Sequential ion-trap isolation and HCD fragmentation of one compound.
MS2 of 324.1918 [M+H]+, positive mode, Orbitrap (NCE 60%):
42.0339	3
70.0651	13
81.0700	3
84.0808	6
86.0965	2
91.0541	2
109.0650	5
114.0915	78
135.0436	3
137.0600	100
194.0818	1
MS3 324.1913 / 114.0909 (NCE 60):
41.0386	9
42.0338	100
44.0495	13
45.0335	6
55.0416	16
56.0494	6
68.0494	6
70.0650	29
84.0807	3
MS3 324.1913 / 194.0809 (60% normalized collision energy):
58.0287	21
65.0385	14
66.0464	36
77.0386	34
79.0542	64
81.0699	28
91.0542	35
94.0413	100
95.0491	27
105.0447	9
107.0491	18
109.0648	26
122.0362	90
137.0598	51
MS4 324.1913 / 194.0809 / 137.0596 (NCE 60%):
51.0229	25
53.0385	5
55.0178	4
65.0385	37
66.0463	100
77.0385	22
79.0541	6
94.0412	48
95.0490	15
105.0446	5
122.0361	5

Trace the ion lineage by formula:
C16H26N3O4+, minus C10H14N2O3 gives C6H12NO+
C16H26N3O4+, minus C6H14N2O gives C10H12NO3+, minus C2H3NO gives C8H9O2+
FORMULA: C16H25N3O4
SMILES: COc1cccc(CNCCN2CCOCC2)c1OCC(N)=O
